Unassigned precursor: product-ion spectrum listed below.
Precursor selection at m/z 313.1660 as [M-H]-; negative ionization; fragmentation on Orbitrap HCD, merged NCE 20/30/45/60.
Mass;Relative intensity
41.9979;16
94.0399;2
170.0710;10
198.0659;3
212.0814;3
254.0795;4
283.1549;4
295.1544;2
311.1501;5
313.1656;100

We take [M-H]-, so the intact neutral weighs 313.1660 + 1.0073 = 314.1733 Da.
Accurate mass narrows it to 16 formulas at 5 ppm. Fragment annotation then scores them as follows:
C9H26N6O4S -1.1 ppm, 96%
C17H22N4O2 -3.2 ppm, 96%
C8H24FN8O2P -3.5 ppm, 88%
Tie-break: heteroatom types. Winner C17H22N4O2 (-3.2 ppm, RDBE 9); runner-up C9H26N6O4S needs more element kinds.
Given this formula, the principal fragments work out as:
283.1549 C16H19N4O-, loss of formaldehyde (CH2O)
170.0710 C10H8N3-, loss of C7H13NO2
41.9979 CNO-, loss of C16H21N3O; cyanate
So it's CCC(C)C(CO)NC(=O)c1cccc(Nc2ncccn2)c1, which fits C17H22N4O2.
